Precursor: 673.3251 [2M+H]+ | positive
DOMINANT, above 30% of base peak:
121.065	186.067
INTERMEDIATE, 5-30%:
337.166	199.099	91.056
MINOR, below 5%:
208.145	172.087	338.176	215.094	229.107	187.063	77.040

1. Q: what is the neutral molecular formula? C19H20N4O2
2. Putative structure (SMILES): c1cc(C(=O)N(C)Cc2cccc(OC)c2)ccc1-c1ncn(C)n1
3. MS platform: Bruker timsTOF Pro 2
4. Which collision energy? 60 eV
5. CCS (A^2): 266.9
